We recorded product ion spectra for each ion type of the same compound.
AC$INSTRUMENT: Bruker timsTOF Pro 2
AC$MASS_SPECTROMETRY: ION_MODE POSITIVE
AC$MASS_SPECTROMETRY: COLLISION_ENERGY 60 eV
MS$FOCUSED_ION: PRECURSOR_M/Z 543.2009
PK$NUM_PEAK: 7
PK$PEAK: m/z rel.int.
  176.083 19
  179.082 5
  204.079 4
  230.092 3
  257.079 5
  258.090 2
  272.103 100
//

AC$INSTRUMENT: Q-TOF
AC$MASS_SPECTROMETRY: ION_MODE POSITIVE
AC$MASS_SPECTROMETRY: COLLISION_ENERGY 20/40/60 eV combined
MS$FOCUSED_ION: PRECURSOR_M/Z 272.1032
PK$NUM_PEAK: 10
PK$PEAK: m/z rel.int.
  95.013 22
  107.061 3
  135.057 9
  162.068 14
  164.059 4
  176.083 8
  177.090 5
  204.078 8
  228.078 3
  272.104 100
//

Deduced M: 271.0968 from 543.2009 as [2M+H]+, 271.0959 from 272.1032 as [M+H]+.
FORMULA: C14H13N3O3
FRAGMENTS: from the [M+H]+ precursor, 228.078 C12H10N3O2+, 204.078 C10H10N3O2+, 176.083 C9H10N3O+, 162.068 C8H8N3O+, 95.013 C5H3O2+
SMILES: Cn1c(=O)n(C)c2cc(NC(=O)c3ccco3)ccc21
